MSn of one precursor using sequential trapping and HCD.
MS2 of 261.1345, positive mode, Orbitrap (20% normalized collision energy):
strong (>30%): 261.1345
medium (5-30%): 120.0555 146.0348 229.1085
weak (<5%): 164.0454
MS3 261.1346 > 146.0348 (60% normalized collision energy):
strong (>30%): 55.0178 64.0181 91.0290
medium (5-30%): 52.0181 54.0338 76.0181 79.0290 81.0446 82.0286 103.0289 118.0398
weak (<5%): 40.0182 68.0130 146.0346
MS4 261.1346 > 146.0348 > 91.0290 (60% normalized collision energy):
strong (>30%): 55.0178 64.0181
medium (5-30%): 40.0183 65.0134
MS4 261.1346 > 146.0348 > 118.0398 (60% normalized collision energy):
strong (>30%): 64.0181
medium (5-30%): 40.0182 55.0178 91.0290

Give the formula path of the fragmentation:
C13H17N4O2+ -(C6H13NO)-> C7H4N3O+ -(C2HNO)-> C5H3N2+
C13H17N4O2+ -(C6H13NO)-> C7H4N3O+ -(CO)-> C6H4N3+
{"adduct": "[M+H]+", "formula": "C13H16N4O2", "smiles": "COC1(CNC(=O)c2cnc3cccnn23)CCC1"}
